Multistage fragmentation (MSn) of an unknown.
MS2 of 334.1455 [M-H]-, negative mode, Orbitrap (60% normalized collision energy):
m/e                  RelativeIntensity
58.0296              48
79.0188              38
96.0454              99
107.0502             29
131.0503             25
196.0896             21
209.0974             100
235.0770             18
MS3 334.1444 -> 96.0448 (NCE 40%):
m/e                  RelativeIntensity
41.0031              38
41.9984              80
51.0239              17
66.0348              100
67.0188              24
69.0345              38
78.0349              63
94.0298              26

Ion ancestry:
C21H20NO3- -(C16H14O2)-> C5H6NO-
Chemical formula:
C21H21NO3
Please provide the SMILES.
Cc1ccc(O)c(C(CC(=O)NCc2ccco2)c2ccccc2)c1
